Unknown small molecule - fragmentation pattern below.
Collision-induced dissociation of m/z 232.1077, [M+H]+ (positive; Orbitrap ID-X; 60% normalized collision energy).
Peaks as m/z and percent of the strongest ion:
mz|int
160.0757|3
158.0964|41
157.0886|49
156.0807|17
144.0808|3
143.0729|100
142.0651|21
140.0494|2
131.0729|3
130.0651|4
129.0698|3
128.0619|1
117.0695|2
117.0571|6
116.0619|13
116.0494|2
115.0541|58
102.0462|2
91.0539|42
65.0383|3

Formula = C12H13N3O2
Groups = carboxylic acid, benzene ring
Smiles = Cc1ccc(-n2nnc(CC(=O)O)c2C)cc1
